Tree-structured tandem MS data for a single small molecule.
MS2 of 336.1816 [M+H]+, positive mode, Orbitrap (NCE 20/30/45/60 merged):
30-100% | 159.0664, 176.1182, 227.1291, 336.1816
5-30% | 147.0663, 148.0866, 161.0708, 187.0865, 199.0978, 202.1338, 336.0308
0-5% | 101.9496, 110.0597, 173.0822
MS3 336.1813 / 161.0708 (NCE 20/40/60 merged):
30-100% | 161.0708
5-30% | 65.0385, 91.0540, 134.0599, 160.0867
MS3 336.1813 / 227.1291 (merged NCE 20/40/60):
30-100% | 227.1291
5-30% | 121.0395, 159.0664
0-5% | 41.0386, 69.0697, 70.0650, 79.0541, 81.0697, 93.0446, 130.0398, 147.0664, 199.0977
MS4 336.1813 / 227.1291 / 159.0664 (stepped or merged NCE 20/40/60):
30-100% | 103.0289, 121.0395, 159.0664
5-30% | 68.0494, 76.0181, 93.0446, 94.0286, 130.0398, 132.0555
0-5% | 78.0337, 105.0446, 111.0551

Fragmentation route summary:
C19H22N5O+, minus C10H13N3 gives C9H9N2O+
{"formula": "C19H21N5O", "smiles": "c1ccc2oc(N3CCN(c4ncnc5c4CCCC5)CC3)nc2c1", "name": "4-[4-(1,3-benzoxazol-2-yl)piperazin-1-yl]-5,6,7,8-tetrahydroquinazoline"}
